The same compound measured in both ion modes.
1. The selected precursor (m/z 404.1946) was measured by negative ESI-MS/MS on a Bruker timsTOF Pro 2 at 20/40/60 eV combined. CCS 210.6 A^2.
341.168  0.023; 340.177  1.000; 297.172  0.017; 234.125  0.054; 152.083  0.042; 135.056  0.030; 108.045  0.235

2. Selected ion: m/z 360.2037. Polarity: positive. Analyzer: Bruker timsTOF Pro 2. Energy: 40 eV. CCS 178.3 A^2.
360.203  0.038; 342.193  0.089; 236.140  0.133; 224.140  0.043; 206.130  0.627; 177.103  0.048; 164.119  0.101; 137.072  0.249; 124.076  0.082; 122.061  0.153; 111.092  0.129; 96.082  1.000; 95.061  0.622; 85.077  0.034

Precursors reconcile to 359.1964 from 404.1946 as [M+HCOO]-; 359.1964 from 360.2037 as [M+H]+.
Formula	C18H25N5O3
Fragments	from the [M+H]+ precursor, 206.130 C11H16N3O+, 137.072 C7H9N2O+, 122.061 C7H8NO+, 96.082 C6H10N+, 95.061 C5H7N2+
Smiles	Cn1nccc1CCC(=O)N1CCCC(O)(Cc2nc(C3CC3)no2)C1
